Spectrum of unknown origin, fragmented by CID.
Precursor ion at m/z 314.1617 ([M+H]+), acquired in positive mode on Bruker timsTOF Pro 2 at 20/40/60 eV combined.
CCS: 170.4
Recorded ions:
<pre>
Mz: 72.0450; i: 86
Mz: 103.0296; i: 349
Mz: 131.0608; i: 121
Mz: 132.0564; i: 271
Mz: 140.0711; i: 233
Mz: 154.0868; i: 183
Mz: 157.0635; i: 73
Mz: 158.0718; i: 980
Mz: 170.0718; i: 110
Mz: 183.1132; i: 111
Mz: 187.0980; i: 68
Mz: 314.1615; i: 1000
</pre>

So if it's [M+H]+, the molecule itself is 314.1617 - 1.0073 = 313.1544 Da.
Candidates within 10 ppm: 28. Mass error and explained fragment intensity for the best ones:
C16H19N5O2 +1.8 ppm, 94%
C14H18F3N5 +9.6 ppm, 69%
C11H17F2N9 -9.8 ppm, 72%
m/z 140.0711 unexplained by C11H17F2N9; explained by C16H19N5O2 as C7H10NO2+.
Scoring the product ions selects C16H19N5O2 (mass error +1.8 ppm, RDBE 10).
Peak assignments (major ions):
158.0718 C9H8N3+, loss of C7H12N2O2
154.0868 C8H12NO2+, loss of C8H8N4
140.0711 C7H10NO2+, loss of C9H10N4
132.0564 C7H6N3+, loss of C9H14N2O2
103.0296 C6H3N2+, loss of C10H17N3O2
Fragment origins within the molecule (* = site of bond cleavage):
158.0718 *C1CN(c2cccc(C#N)n2)C1
140.0711 *CC(CC(*)=O)C(=O)N(C)C
103.0296 *c1cccc(C#N)n1
With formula C16H19N5O2, the structure that explains the spectrum is n1c(C#N)cccc1N1CC(N2CC(C(=O)N(C)C)CC2=O)C1.
